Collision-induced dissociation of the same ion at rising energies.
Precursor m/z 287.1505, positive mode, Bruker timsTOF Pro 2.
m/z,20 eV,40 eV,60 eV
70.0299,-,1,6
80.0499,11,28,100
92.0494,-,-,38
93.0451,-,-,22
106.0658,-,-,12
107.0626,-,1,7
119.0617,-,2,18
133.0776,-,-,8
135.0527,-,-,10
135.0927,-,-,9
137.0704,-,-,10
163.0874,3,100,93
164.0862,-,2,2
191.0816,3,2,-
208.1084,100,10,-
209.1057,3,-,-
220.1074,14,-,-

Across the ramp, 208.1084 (C10H14N3O2+) is the base peak at the low end and 80.0499 (C5H6N+) at the high end.
Adduct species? [M+H]+
Top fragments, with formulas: 220.1074 C11H14N3O2+; 208.1084 C10H14N3O2+; 163.0874 C9H11N2O+; 119.0617 C7H7N2+; 93.0451 C5H5N2+; 80.0499 C5H6N+
What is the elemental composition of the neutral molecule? C15H18N4O2
Putative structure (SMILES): O=C(NCc1ccc[nH]1)c1cc(N2CCOCC2)ccn1
